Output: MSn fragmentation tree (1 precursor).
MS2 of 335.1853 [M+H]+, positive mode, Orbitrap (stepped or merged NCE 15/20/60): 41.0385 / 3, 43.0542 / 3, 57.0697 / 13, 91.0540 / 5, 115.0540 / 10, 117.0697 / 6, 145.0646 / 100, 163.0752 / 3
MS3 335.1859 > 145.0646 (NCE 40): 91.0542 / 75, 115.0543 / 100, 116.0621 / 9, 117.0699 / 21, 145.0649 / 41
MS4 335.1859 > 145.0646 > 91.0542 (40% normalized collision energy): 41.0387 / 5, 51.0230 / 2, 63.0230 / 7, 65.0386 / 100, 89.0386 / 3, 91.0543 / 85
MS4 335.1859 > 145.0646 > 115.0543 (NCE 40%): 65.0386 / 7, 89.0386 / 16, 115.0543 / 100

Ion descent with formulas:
C19H27O5+ -(C9H18O4)-> C10H9O+ -(C3H2O)-> C7H7+
C19H27O5+ -(C9H18O4)-> C10H9O+ -(CH2O)-> C9H7+
Formula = C19H26O5
Smiles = CCC(C)C(=O)Oc1cc(C)ccc1C1(COC(=O)C(C)C)CO1
